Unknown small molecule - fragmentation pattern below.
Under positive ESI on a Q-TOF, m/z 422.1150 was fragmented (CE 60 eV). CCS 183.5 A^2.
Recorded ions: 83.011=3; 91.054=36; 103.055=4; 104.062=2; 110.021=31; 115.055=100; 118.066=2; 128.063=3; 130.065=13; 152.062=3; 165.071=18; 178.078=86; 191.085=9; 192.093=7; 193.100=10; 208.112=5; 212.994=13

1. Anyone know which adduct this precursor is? [M+H]+
2. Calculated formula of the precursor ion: C20H19F3N3O2S+
3. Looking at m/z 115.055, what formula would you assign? C9H7+
4. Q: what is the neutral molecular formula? C20H18F3N3O2S
5. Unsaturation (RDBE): 12
6. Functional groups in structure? sulfonamide, benzene ring, pyrazole, trifluoromethyl
7. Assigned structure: O=S(=O)(c1cnn(CC(F)(F)F)c1)N1Cc2ccccc2C(c2ccccc2)C1
